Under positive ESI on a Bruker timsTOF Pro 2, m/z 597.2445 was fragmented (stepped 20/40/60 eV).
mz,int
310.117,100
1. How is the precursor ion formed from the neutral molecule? [2M+Na]+
2. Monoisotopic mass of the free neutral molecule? 287.1270
3. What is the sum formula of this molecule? C15H17N3O3
4. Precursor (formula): C30H34N6NaO6+
